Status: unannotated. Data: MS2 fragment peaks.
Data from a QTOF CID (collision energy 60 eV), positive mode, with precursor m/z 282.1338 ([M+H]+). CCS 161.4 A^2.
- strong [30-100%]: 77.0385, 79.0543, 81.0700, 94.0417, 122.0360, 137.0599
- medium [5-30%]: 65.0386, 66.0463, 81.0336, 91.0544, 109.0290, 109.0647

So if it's [M+H]+, the molecule itself is 282.1338 - 1.0073 = 281.1265 Da.
Considering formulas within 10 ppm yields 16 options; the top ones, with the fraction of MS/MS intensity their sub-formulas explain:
C14H19NO5 +0.7 ppm, 100%
C12H16FN5O2 -8.1 ppm, 100%
C13H20N3O2P -9.9 ppm, 100%
Candidate C14H19NO5 preferred (+0.7 ppm, RDBE 6); candidates such as C12H16FN5O2 achieve the same coverage only with more heteroatom kinds.
The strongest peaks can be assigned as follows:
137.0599 C8H9O2+, loss of C6H11NO3
94.0417 C6H6O+, loss of C8H14NO4
81.0700 C6H9+, loss of C8H11NO5
79.0543 C6H7+, loss of C8H13NO5
77.0385 C6H5+, loss of C8H15NO5
Substructures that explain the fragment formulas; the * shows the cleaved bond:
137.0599 *C(=O)c1ccoc1C(C)C
Compound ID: 2-{4-[2-(propan-2-yl)furan-3-carbonyl]morpholin-2-yl}acetic acid; molecular formula C14H19NO5; SMILES CC(C)c1occc1C(=O)N1CCOC(CC(=O)O)C1
